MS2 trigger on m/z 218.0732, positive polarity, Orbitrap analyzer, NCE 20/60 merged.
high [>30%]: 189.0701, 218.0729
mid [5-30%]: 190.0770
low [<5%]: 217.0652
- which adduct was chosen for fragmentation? [M]+
- Molecular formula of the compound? C16H10O
- Fragmentation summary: 190.0770 C15H10+, 189.0701 C15H9+
- Unsaturation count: 12
- Inferred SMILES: c1cc2cccc3ccc4c(O)ccc1c4c23
- Can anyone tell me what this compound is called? 1-HYDROXYPYRENE
